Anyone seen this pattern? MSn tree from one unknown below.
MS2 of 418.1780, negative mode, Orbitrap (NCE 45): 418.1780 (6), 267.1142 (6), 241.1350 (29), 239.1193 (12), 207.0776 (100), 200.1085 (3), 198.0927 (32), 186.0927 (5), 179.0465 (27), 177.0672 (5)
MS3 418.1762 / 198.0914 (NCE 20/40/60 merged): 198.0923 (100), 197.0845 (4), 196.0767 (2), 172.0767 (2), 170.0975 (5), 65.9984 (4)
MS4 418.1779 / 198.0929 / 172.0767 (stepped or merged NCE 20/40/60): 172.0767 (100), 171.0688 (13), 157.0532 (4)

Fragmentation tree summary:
C24H24N3O4-, minus C11H12N2O3 gives C13H12NO-, minus C2H2 gives C11H10NO-
State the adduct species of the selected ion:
[M-H]-
What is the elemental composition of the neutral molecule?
C24H25N3O4
Inferred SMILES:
c1(C)cc(C)cc2c(=O)c3c([nH]c12)CCN(CC(=O)Nc1ccc2c(c1)OCCO2)C3
